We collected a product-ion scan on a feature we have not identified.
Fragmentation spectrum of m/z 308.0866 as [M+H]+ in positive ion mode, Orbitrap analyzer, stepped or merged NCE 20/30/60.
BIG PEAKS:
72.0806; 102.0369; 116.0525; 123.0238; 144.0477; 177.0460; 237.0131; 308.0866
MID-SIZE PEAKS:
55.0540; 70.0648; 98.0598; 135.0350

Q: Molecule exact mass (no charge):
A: 307.0791
Q: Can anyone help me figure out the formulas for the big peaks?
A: 237.0131 C10H6FN2O2S+, 144.0477 C6H10NOS+, 116.0525 C5H10NS+, 102.0369 C4H8NS+, 72.0806 C4H10N+
Q: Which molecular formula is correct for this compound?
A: C14H14FN3O2S
Q: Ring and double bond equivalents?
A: 9
Q: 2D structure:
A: O=C(CSc1nnc(-c2ccccc2F)o1)N1CCCC1
